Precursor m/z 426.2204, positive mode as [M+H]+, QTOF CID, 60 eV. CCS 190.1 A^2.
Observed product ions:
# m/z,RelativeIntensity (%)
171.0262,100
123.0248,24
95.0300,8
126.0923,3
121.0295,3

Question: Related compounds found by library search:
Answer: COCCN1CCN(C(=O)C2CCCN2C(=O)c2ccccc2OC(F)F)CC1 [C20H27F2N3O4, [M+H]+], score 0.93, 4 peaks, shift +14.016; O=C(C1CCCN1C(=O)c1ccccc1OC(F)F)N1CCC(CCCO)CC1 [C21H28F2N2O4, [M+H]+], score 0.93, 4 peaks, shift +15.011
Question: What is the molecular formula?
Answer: C21H29F2N3O4
Question: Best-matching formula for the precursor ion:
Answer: C21H30F2N3O4+
Question: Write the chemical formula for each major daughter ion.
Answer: 171.0262 C8H5F2O2+
Question: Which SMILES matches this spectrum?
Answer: CC1(C)CN(C(=O)C2CCCN2C(=O)c2ccccc2OC(F)F)CCN1CCO
